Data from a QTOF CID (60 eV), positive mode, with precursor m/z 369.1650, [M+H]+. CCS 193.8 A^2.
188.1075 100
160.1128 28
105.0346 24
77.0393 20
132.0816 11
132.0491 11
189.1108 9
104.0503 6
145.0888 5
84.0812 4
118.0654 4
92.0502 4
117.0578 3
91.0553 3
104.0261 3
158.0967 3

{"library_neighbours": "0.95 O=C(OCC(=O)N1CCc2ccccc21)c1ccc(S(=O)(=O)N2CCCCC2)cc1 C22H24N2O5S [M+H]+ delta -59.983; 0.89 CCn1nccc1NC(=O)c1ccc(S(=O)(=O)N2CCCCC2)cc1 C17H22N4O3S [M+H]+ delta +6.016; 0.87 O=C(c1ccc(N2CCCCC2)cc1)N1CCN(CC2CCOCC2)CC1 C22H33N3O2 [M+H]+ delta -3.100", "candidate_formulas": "C15H26F2N2O4S (-1.1 ppm), C18H25FN2O3S (+2.0 ppm), C10H21FN8O6 (+2.5 ppm), C17H27ClF2O4 (+3.1 ppm); 82 CHNOPSFCl formulas within 10 ppm", "formula": "C18H25FN2O3S", "fragments": "188.1075 C12H14NO+, 145.0888 C10H11N+, 132.0816 C6H11FNO+, 132.0491 C5H10NOS+, 118.0654 C8H8N+, 117.0578 C8H7N+, 104.0503 C4H7FNO+, 84.0812 C5H10N+", "groups": "amide, sulfonamide, benzene ring, piperidine", "smiles": "O=C(NC1CCCCC1F)c1ccc(S(=O)(=O)N2CCCCC2)cc1"}
